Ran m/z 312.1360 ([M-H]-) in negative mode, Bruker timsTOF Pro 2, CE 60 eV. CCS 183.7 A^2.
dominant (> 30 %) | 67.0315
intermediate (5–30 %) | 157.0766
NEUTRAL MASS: 313.1426
FORMULA: C17H19N3O3
FRAGMENTS: 157.0766 C10H9N2-; 67.0315 C3H3N2-
SMILES: O=C(O)C1CCCCN1C(=O)c1ccc(Cn2ccnc2)cc1
